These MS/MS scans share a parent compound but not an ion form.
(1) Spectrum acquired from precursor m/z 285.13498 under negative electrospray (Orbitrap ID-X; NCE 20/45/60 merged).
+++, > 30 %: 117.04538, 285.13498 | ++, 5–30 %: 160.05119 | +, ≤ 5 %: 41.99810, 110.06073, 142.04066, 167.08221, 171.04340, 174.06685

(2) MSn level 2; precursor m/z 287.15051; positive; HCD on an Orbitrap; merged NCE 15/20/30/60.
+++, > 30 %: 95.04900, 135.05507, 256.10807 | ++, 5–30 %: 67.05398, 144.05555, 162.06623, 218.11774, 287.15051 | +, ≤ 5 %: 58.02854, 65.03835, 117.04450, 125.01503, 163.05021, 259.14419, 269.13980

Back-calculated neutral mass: 286.1423 from 285.13498 as [M-H]-; 286.1432 from 287.15051 as [M+H]+.
FORMULA	C15H18N4O2
FRAGMENTS	from the [M+H]+ precursor, 256.10807 C14H14N3O2+; 162.06623 C8H8N3O+; 135.05507 C7H7N2O+; 95.04900 C6H7O+; 67.05398 C5H7+
SMILES	CNC(=O)C1CCCC1NC(=O)c1ccc2[nH]ccc2n1
